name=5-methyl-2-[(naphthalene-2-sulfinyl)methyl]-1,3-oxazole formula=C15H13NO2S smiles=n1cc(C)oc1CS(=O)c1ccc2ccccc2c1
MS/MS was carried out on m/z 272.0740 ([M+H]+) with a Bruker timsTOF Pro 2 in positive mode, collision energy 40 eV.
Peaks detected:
dominant (> 30 %):
97.0527
intermediate (5–30 %):
184.0345; 96.0444; 221.0840; 159.0269
minor (≤ 5 %):
115.0542; 82.0295; 210.0364; 185.0435; 193.0891
Collision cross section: 237.8
